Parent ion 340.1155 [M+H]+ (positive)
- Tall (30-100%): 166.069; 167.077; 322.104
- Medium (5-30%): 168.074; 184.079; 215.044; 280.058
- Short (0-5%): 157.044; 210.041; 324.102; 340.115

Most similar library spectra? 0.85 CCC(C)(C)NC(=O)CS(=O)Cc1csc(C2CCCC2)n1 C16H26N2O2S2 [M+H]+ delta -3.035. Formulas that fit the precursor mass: C15H21N3O2S2 (+2.1 ppm), C12H14FN7O4 (-2.7 ppm), C9H18ClN7O5 (+7.2 ppm); 71 CHNOPSFCl formulas within 10 ppm. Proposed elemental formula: C15H21N3O2S2. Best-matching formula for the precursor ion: C15H22N3O2S2+. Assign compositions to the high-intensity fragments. 322.104 C15H20N3OS2+, 280.058 C12H14N3OS2+, 215.044 C9H13NOS2+, 167.077 C9H13NS+, 166.069 C9H12NS+. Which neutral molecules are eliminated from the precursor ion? H2O (water) to 322.104. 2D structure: CC(C)c1noc(CS(=O)Cc2csc(C3CCCC3)n2)n1. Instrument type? Bruker timsTOF Pro 2. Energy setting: 20 eV. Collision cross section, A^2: 175.2.
